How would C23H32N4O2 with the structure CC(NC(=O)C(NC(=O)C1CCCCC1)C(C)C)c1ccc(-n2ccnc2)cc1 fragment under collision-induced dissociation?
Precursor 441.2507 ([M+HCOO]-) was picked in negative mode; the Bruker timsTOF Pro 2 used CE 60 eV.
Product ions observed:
>30%: 143.0616 [C9H7N2-], 285.1726 [C16H21N4O-], 270.1508 [C17H20NO2-]
5-30%: 126.0925 [C7H12NO-]
<5%: 141.1023 [C7H13N2O-], 180.1385 [C11H18NO-], 115.0865 [C5H11N2O-]
